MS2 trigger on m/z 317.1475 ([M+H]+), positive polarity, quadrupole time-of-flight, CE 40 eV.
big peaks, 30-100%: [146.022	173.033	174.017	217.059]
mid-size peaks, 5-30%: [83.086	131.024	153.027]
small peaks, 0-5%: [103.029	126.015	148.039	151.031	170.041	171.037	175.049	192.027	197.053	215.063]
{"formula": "C15H19F3N2O2", "smiles": "O=C(NCCOC1CCCCC1)c1ncccc1C(F)(F)F", "name": "N-[2-(cyclohexyloxy)ethyl]-3-(trifluoromethyl)pyridine-2-carboxamide"}
